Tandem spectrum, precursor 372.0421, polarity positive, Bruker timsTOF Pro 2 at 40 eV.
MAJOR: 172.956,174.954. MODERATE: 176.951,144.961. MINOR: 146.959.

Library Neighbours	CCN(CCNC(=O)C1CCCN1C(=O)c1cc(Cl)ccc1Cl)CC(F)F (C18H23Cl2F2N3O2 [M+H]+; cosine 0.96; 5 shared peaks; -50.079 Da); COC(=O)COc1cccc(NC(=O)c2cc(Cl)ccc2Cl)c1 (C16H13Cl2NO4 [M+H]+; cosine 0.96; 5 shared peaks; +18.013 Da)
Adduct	[M+H]+
Formula	C17H11Cl2N5O
Fragments	172.956 C7H3Cl2O+, 144.961 C6H3Cl2+
Rdbe	14
Smiles	Cc1nc(NC(=O)c2ccc(Cl)cc2Cl)n(-c2ccc(C#N)cc2)n1
Name	2,4-dichloro-N-[1-(4-cyanophenyl)-3-methyl-1H-1,2,4-triazol-5-yl]benzamide
